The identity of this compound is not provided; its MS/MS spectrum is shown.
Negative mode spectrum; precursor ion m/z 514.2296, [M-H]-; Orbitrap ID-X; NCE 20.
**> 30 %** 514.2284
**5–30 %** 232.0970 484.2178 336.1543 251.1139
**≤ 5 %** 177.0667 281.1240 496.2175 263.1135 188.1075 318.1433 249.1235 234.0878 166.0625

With [M-H]- as the ion type, we get M = 514.2296 + 1.0073 = 515.2369.
Exam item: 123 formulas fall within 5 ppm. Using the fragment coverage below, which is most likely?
C18H36ClF2N9O2S -0.1 ppm, 100%
C19H34N9O6P -0.2 ppm, 100%
C26H34FN5O3S +0.5 ppm, 100%
C20H34ClN9O5 -0.5 ppm, 100%
C25H33N5O7 -2.2 ppm, 100%
Tied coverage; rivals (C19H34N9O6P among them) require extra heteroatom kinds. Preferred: C25H33N5O7, -2.2 ppm, RDBE 12.
The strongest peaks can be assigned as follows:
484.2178 C24H30N5O6-, loss of formaldehyde (CH2O)
281.1240 C12H17N4O4-, loss of C13H15NO3
232.0970 C13H14NO3-, loss of C12H18N4O4
177.0667 C9H9N2O2-, loss of C16H23N3O5
Matched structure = Asterinin D, C25H33N5O7, CCC(NC(=O)CC(NC(=O)C(CO)NC(=O)C(CC)NC(=O)c1ccc[nH]1)c1ccccc1)C(=O)O
